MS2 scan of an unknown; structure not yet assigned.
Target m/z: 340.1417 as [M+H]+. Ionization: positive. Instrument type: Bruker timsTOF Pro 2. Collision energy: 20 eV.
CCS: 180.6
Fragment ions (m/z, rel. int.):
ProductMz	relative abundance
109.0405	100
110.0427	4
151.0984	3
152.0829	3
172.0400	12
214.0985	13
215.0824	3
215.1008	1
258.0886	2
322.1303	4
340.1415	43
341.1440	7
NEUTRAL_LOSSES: H2O (water) to 322.1303
Neutral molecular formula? C17H17N5O3
Structural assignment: Cn1cc(C(=O)N2CCNC(=O)C2Cc2nc3ccccc3o2)cn1
